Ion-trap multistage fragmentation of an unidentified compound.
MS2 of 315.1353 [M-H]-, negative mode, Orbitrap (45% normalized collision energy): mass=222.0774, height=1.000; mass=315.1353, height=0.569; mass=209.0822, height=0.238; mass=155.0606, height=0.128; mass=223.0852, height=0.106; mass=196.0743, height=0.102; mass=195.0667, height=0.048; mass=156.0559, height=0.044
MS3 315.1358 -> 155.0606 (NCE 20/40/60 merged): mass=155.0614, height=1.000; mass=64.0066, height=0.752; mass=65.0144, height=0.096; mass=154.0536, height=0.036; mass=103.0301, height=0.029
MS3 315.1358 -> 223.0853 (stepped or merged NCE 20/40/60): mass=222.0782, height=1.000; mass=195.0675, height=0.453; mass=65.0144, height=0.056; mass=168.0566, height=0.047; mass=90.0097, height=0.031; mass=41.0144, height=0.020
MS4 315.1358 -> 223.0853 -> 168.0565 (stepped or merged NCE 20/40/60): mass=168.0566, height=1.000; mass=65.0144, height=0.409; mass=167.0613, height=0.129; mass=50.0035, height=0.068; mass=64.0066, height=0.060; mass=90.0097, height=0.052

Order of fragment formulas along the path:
C18H15N6- -(C6H6N)-> C12H9N5-
Based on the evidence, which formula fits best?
C18H16N6
What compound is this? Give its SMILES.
Cc1cccc(-n2ncc3c(NCc4cccnc4)ncnc32)c1
